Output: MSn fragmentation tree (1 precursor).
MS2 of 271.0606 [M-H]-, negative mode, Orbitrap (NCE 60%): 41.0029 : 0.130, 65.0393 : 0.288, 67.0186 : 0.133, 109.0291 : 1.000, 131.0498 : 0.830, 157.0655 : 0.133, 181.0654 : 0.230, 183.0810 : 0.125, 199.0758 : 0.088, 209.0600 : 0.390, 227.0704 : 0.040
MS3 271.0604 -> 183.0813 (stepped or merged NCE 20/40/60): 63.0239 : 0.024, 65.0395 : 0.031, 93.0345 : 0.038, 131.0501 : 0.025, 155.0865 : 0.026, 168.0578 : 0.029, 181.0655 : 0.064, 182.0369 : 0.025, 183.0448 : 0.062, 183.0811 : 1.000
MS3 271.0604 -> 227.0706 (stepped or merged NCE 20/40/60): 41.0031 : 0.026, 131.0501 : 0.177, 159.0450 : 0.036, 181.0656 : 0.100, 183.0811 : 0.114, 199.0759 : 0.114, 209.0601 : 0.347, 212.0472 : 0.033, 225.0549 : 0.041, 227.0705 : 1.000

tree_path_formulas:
C15H11O5- -(C2O4)-> C13H11O-
C15H11O5- -(CO2)-> C14H11O3-
1. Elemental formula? C15H12O5
2. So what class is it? Benzofuranones
3. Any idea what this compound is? 3-(2,6-dihydroxyphenyl)-4-hydroxy-6-methyl-3H-2-benzofuran-1-one
4. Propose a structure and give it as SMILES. Cc1cc(O)c2c(c1)C(=O)OC2c1c(O)cccc1O
